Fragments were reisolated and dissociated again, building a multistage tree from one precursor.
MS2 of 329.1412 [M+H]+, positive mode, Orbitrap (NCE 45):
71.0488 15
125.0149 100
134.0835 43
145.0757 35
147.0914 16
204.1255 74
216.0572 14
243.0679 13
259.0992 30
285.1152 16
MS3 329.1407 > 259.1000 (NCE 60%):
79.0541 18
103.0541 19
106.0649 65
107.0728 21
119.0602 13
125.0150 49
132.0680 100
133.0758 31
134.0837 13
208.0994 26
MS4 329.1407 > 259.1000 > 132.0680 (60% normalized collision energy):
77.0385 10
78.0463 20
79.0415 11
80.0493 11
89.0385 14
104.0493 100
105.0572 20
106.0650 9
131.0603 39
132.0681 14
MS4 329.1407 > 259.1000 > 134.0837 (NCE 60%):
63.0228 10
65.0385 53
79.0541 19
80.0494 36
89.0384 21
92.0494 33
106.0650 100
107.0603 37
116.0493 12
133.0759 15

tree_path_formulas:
C19H22ClN2O+ -(C4H6O)-> C15H16ClN2+ -(C7H8Cl)-> C8H8N2+
C19H22ClN2O+ -(C4H6O)-> C15H16ClN2+ -(C7H6Cl)-> C8H10N2+
{"formula": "C19H21ClN2O", "smiles": "CC1CCN(c2cc(N)cc(C(=O)c3ccc(Cl)cc3)c2)CC1"}
